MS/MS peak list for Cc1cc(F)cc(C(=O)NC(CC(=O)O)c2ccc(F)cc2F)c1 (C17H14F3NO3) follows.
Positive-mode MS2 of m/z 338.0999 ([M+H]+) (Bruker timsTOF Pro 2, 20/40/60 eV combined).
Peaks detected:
95.030	10
109.046	59
111.061	14
115.036	25
137.041	100
139.036	12
142.047	12
143.031	82
154.067	85
167.031	25
185.041	9	C9H7F2O2+
278.079	25	C15H11F3NO+
CCS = 175.0
